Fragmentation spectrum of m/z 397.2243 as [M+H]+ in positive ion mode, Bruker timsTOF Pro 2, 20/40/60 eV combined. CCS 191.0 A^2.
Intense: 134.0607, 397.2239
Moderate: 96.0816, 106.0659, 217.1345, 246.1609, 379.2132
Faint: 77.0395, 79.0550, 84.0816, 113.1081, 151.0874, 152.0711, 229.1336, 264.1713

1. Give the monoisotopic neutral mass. 396.2161
2. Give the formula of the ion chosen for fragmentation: C22H29N4O3+
3. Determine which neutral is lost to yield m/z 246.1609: C8H9NO2
4. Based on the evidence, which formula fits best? C22H28N4O3
5. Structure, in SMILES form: Cc1ccncc1CC(=O)NCC1(O)CCN(C(=O)Cc2cnccc2C)CC1
